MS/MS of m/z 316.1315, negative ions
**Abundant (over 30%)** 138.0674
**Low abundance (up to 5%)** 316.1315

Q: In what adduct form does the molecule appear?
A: [M-H]-
Q: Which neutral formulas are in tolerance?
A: C10H25Cl2N5O2 (+0.8 ppm), C14H24NO5P (-1.4 ppm), C8H21ClFN7O3 (+2.9 ppm), C16H19N3O4 (+3.8 ppm); 22 CHNOPSFCl formulas within 5 ppm
Q: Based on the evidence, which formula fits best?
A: C16H19N3O4
Q: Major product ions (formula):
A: 138.0674 C6H8N3O-
Q: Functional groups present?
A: amide; methoxy; benzene ring; pyrimidine
Q: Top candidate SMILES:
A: c1(CNC(=O)Cc2ccc(OC)c(OC)c2)nc(=O)cc(C)[nH]1
Q: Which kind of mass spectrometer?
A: Orbitrap ID-X
Q: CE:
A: NCE 30
